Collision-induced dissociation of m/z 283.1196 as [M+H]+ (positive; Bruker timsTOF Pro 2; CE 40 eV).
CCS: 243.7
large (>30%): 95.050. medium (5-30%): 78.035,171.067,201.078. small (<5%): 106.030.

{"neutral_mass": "282.1117", "precursor_ion": "C15H15N4O2+", "fragments": "171.067 C9H7N4+, 95.050 C6H7O+, 78.035 C5H4N+", "formula": "C15H14N4O2", "rdbe": "11", "groups": "amide; pyridine; furan; pyrazole", "name": "N-{1-[(5-methylfuran-2-yl)methyl]-1H-pyrazol-5-yl}pyridine-2-carboxamide", "smiles": "Cc1ccc(Cn2nccc2NC(=O)c2ccccn2)o1"}
